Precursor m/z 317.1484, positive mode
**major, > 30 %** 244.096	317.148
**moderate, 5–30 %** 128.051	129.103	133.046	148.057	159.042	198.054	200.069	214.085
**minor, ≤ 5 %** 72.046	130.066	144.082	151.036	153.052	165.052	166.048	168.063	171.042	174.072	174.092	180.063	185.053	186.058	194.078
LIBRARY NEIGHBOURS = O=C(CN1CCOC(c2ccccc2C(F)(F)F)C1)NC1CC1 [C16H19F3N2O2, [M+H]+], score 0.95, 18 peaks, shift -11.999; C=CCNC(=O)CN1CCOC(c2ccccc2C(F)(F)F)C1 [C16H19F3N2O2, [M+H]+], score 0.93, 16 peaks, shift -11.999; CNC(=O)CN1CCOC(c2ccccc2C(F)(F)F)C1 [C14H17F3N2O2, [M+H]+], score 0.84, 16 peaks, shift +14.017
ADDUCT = [M+H]+
FORMULA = C15H19F3N2O2
SMILES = CCNC(=O)CN1CCOC(c2ccccc2C(F)(F)F)C1
INSTRUMENT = Bruker timsTOF Pro 2
COLLISION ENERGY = 20/40/60 eV combined
